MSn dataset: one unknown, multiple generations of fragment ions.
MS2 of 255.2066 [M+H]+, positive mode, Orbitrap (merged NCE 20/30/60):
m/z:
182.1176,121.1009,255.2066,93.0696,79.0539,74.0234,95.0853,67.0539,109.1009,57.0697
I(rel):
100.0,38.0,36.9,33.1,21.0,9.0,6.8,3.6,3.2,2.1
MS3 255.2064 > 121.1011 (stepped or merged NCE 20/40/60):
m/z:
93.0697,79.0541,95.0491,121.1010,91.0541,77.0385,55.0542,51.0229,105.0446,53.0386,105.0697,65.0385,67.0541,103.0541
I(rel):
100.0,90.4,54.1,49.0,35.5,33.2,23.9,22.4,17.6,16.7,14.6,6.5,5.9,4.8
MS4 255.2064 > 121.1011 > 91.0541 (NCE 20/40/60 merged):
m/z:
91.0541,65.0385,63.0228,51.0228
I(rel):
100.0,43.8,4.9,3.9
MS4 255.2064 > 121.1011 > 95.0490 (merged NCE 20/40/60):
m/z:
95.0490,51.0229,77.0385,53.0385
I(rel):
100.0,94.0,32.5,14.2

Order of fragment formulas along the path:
C14H27N2O2+ -(C5H14N2O2)-> C9H13+ -(C2H6)-> C7H7+
{"formula": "C14H26N2O2", "smiles": "CC(C)(C)OC(=O)NCC12CCC(N)(CC1)CC2"}
